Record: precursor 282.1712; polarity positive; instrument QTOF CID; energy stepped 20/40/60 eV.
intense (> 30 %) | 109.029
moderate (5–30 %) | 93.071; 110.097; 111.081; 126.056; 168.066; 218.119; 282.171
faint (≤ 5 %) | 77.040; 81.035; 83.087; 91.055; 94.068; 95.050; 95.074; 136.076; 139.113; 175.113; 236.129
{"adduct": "[M+H]+", "neutral_mass": "281.1627", "precursor_ion": "C15H24NO4+", "fragments": "218.119 C13H16NO2+; 126.056 C6H8NO2+; 109.029 C6H5O2+", "formula": "C15H23NO4", "rdbe": "5", "groups": "amide, alcohol, furan", "smiles": "CCOC1CC(CO)(NC(=O)c2occc2C)C1(C)C"}
